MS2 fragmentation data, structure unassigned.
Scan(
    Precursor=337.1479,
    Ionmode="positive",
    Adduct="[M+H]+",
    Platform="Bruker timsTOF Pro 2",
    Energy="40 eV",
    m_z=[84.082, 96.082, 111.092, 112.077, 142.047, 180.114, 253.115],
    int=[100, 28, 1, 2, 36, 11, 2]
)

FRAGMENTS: 142.047 C7H6F2N+; 96.082 C6H10N+; 84.082 C5H10N+
DIAGNOSTIC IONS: 84.082 = tetrahydropyridinium (piperidine type)
FORMULA: C16H18F2N4O2
RDBE: 9
SMILES: Cc1noc(CN2CCCCC2C(=O)Nc2cc(F)cc(F)c2)n1
